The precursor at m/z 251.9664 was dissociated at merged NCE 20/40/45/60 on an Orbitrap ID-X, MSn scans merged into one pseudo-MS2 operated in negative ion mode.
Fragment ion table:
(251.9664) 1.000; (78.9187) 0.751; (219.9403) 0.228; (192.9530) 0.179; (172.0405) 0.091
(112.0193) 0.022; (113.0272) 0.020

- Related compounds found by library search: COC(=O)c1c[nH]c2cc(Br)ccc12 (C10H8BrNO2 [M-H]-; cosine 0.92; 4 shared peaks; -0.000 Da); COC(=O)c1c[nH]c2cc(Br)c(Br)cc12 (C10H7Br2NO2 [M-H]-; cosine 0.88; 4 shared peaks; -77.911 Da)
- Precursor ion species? [M-H]-
- Based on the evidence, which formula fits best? C10H8BrNO2
- Which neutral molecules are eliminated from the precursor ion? CH4O (methanol) to 219.9403, BrH (hydrogen bromide) to 172.0405
- So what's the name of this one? Methyl 5-bromo-1H-indole-3-carboxylate
- Canonical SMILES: COC(=O)c1c[nH]c2ccc(Br)cc12
